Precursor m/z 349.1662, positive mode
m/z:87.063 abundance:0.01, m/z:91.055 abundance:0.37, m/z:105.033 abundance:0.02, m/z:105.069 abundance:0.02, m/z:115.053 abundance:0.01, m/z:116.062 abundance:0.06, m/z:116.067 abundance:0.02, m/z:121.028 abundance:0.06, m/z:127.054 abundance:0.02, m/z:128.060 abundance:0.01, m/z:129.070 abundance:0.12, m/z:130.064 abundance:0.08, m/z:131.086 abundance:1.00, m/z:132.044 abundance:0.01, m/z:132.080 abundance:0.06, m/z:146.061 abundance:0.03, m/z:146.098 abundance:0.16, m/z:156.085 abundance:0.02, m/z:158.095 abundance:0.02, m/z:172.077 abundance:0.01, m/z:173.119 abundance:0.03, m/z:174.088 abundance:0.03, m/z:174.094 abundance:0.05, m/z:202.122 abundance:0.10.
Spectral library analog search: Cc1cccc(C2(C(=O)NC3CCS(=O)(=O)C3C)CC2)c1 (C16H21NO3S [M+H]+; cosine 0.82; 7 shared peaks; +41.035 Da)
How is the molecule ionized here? [M+H]+
Neutral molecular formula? C20H20N4O2
Precursor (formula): C20H21N4O2+
Assign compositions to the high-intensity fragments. 202.122 C13H16NO+; 146.098 C10H12N+; 131.086 C10H11+; 129.070 C10H9+; 91.055 C7H7+
Best-matching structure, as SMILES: c12ccccc1nnn(CCC(=O)N1CCc3ccccc3C1C)c2=O
Putative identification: 3-[3-(1-methyl-1,2,3,4-tetrahydroisoquinolin-2-yl)-3-oxopropyl]-3,4-dihydro-1,2,3-benzotriazin-4-one
MS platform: Bruker timsTOF Pro 2
Which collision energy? 40 eV
CCS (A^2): 261.3
